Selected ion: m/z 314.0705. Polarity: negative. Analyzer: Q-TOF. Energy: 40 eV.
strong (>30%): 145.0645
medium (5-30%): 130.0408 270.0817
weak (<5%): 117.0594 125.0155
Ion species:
[M-H]-
Which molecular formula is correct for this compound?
C16H14ClN3O2
Write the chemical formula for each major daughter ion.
270.0817 C15H13ClN3-; 130.0408 C7H4N3-
Characteristic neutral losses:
CO2 (carbon dioxide) to 270.0817
Assigned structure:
Cc1cc(C(=O)O)c2c(C)nn(Cc3ccccc3Cl)c2n1
